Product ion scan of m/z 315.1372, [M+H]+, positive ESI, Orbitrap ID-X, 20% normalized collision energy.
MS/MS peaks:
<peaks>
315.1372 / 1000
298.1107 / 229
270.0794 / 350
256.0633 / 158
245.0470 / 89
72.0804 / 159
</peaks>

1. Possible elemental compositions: C14H22N2O4S (-0.3 ppm), C7H17ClF2N10 (+1.6 ppm), C13H20FN4O2P (-2.8 ppm), C15H23FN2S2 (+4.0 ppm); 22 CHNOPSFCl formulas within 5 ppm
2. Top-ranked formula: C14H22N2O4S
3. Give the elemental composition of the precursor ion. C14H23N2O4S+
4. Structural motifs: ester, primary amine, sulfonamide, benzene ring
5. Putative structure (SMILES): NCCC(C)NS(=O)(=O)c1cccc(CC(=O)OCC)c1
6. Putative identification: ethyl 2-{3-[(4-aminobutan-2-yl)sulfamoyl]phenyl}acetate
